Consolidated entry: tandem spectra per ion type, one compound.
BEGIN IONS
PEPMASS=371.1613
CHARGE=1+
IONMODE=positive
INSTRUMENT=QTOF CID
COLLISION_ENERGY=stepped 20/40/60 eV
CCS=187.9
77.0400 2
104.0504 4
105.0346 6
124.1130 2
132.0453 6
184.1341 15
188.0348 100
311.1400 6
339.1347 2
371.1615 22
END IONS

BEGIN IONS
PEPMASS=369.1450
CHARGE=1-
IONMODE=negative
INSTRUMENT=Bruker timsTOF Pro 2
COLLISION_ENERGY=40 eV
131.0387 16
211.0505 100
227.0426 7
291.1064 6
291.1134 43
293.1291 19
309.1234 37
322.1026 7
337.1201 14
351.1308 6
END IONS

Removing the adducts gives 370.1540 from 371.1613 as [M+H]+; 370.1523 from 369.1450 as [M-H]-.
What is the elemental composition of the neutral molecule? C20H22N2O5. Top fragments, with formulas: from the [M+H]+ precursor, 311.1400 C18H19N2O3+; 188.0348 C10H6NO3+; 184.1341 C10H18NO2+; 132.0453 C8H6NO+; 105.0346 C7H5O+. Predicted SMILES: COC(=O)C1CC2CCCCC2N1C(=O)c1ccc(-c2ccco2)[nH]c1=O.
